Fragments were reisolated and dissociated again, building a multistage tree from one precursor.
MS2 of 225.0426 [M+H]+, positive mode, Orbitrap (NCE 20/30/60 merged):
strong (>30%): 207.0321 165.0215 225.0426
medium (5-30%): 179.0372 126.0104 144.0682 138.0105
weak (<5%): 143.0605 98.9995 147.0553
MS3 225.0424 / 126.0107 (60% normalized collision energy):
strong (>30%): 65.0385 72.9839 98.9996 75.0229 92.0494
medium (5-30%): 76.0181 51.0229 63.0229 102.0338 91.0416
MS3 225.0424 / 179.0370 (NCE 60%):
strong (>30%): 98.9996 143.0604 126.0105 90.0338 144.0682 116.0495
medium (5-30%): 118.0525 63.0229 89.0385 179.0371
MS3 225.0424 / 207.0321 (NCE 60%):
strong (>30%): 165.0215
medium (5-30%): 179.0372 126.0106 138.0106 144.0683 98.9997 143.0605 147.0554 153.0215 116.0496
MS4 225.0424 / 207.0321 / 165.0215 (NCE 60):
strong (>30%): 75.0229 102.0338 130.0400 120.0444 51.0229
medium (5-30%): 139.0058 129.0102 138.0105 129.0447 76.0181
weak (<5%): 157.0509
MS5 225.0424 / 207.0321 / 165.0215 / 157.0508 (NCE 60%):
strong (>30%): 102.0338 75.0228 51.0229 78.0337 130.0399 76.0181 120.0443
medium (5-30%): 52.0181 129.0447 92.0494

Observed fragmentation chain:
C10H10ClN2O2+, minus CH2O2 gives C9H8ClN2+
C10H10ClN2O2+, minus H2O gives C10H8ClN2O+, minus C2H2O gives C8H6ClN2+
1. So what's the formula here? C10H9ClN2O2
2. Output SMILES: O=C(O)CCc1nc2c(Cl)cccc2[nH]1
